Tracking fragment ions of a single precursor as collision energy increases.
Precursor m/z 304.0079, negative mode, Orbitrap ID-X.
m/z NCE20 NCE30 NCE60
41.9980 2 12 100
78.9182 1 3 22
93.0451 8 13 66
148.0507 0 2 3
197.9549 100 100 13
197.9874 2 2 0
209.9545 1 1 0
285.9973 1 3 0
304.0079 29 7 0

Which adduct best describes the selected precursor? [M-H]-
Top-ranked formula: C13H12BrN3O
Q: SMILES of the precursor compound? n1c[nH]c2c1CCN(C(=O)c1ccc(Br)cc1)C2
